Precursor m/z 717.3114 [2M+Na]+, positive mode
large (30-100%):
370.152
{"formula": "C16H21F4N3O", "rdbe": "6", "instrument": "Bruker timsTOF Pro 2", "collision_energy": "20 eV", "ccs": "250.1"}
